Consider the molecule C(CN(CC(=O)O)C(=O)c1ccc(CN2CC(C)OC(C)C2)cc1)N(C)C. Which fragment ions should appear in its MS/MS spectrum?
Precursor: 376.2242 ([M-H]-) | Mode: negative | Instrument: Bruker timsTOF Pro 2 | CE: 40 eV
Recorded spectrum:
       No.         mz     I(rel)
--------------------------------
         1    144.046       0.04
         2    146.060       0.10
         3    204.140       1.00
         4    244.146       0.05
         5    258.137       0.05
         6    259.144       0.12
         7    261.163       0.18
         8    330.220       0.26
CCS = 207.7
